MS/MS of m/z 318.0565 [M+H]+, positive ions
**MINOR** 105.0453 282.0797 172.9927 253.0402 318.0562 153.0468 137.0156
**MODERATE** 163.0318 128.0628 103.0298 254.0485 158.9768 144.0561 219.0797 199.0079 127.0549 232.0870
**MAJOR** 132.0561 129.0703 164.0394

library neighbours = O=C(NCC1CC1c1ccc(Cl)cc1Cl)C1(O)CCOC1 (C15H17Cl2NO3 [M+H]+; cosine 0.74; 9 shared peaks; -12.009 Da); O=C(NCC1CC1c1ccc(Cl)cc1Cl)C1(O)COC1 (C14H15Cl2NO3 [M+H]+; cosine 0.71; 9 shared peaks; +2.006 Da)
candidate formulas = C16H13Cl2N3 (+1.8 ppm), C13H9FN5O2P (+4.5 ppm), C11H7N7O5 (-5.2 ppm), C14H14F3NS2 (-8.7 ppm); 73 CHNOPSFCl formulas within 10 ppm
formula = C16H13Cl2N3
fragments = 164.0394 C10H9Cl+; 163.0318 C10H8Cl+; 132.0561 C7H6N3+; 129.0703 C10H9+; 128.0628 C10H8+
smiles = CC1c2cc(Cl)cc(Cl)c2CCN1c1cccc(C#N)n1
name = 6-(5,7-dichloro-1-methyl-1,2,3,4-tetrahydroisoquinolin-2-yl)pyridine-2-carbonitrile
instrument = Bruker timsTOF Pro 2
collision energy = 40 eV
ccs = 175.6
